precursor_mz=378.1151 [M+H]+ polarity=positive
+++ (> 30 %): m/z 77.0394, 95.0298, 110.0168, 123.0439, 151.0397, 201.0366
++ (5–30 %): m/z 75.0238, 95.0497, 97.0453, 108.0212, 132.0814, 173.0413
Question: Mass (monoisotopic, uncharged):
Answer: 377.1075
Question: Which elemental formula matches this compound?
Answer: C19H17F2NO5
Question: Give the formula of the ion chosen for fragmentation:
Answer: C19H18F2NO5+
Question: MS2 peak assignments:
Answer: 201.0366 C9H7F2O3+; 173.0413 C8H7F2O2+; 123.0439 C7H7O2+; 95.0497 C6H7O+
Question: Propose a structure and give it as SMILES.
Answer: COc1ccc(C(=O)NC2(C(=O)O)Cc3ccccc3C2)cc1OC(F)F
Question: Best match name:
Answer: 2-[3-(difluoromethoxy)-4-methoxybenzamido]-2,3-dihydro-1H-indene-2-carboxylic acid
Question: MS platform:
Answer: Bruker timsTOF Pro 2
Question: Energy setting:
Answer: 60 eV
Question: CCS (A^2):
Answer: 183.5
